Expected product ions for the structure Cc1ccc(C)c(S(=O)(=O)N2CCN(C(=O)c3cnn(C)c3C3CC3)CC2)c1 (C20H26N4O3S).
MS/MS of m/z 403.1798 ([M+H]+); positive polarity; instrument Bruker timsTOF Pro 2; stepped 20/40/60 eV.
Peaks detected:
+++ (30-100%) at m/z 149.0717 [C8H9N2O+], 121.0766 [C7H9N2+].
++ (5-30%) at m/z 94.0654, 80.0496 [C5H6N+].
+ (0-5%) at m/z 403.1805 [C20H27N4O3S+], 105.0452 [C6H5N2+].
CCS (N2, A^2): 194.2
